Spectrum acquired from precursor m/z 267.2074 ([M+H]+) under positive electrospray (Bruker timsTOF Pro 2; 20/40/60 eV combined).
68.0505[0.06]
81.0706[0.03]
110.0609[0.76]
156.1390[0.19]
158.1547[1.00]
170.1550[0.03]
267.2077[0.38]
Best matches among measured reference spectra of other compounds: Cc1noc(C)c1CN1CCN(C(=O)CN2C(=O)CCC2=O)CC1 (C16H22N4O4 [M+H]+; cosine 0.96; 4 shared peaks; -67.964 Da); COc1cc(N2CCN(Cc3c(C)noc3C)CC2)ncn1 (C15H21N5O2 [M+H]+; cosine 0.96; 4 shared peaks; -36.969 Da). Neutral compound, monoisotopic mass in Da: 266.1994. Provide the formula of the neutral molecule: C15H26N2O2. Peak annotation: 158.1547 C9H20NO+, 156.1390 C9H18NO+, 110.0609 C6H8NO+, 68.0505 C4H6N+. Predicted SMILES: CCCN(Cc1c(C)noc1C)CC1CCCCO1.
